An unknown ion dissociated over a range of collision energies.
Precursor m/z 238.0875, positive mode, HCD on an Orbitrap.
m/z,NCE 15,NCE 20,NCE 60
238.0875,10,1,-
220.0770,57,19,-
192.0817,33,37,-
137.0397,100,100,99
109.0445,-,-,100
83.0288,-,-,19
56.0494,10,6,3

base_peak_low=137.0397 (C8H6FO+); base_peak_high=109.0445 (C7H6F+)
ADDUCT: [M+H]+
FRAGMENTS: 220.0770 C12H11FNO2+, 192.0817 C11H11FNO+, 137.0397 C8H6FO+, 109.0445 C7H6F+
FORMULA: C12H12FNO3
SMILES: Fc1ccc(C)cc1C(=O)NC1(C(=O)O)CC1
